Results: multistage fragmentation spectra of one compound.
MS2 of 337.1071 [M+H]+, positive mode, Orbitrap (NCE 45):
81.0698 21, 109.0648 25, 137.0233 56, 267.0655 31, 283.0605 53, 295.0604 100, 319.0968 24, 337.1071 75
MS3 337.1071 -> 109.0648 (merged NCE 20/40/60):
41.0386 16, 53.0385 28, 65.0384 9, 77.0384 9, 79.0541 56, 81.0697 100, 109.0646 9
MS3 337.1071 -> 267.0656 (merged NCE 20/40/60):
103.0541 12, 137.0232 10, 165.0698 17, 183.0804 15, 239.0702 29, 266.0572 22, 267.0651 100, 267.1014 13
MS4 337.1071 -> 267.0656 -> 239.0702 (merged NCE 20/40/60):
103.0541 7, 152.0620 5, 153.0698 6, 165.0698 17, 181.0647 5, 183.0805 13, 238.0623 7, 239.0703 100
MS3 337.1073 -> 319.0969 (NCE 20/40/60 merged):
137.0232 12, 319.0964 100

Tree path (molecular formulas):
C20H17O5+ -(C4H6O)-> C16H11O4+ -(CO)-> C15H11O3+
C20H17O5+ -(H2O)-> C20H15O4+
Question: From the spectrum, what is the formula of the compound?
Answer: C20H16O5
Question: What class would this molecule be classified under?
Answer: Phenylpropanoids and polyketides / Isoflavonoids
Question: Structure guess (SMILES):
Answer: CC1(C)C=Cc2c(ccc(-c3coc4cc(O)ccc4c3=O)c2O)O1
Question: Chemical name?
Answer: Glabrone
Question: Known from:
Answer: Glycyrrhiza glabra, Glycyrrhiza uralensis, Glycyrrhiza inflata
